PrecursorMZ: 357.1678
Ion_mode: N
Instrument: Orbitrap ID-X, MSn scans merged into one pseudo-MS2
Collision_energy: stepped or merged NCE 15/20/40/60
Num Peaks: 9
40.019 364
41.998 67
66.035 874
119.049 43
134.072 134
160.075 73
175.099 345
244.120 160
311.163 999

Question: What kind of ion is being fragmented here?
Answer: [M+HCOO]-
Question: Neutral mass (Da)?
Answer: 312.1699
Question: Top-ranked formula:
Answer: C16H20N6O
Question: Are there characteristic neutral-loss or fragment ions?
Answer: 41.998 = cyanate
Question: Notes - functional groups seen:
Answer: amide; pyrazole
Question: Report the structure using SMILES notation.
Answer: Cc1nn(C)c(C)c1-c1cc(C(=O)NCCn2cccc2)[nH]n1
